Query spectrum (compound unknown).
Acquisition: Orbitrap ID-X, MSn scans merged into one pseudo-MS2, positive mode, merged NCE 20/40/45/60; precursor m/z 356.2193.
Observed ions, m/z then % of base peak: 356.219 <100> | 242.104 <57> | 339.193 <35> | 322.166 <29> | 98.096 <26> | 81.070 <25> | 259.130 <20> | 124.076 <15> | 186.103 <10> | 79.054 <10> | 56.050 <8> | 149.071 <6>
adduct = [M+H]+
formula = C18H25N7O
class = Organic acids and derivatives > Carboxylic acids and derivatives > Carboxylic acid derivatives
groups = amide, primary amine, pyridine
smiles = Cc1ccc(Nc2cc(NC3CCCCC3N)nnc2C(N)=O)nc1C
